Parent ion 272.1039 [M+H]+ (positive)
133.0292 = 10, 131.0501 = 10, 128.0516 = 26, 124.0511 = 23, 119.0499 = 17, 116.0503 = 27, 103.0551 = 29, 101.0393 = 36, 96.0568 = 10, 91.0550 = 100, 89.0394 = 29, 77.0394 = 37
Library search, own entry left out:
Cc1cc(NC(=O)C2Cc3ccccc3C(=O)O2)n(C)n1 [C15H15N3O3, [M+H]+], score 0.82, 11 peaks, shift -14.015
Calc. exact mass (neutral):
271.0957
Suggest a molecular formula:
C14H13N3O3
Structure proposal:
Cc1cc(NC(=O)C2Cc3ccccc3C(=O)O2)[nH]n1
Instrument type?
Bruker timsTOF Pro 2
Energy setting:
60 eV
